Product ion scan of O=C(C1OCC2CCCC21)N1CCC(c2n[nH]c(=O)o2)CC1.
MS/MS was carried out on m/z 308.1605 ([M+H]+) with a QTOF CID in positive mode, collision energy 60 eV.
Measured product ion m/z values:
# >30%
77.0388 91.0545 93.0701
# 5-30%
67.0543 79.0544 81.0700 111.0804
# <5%
65.0386 82.0654 83.0864 84.0811 112.0760 125.0714
Collision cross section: 173.1
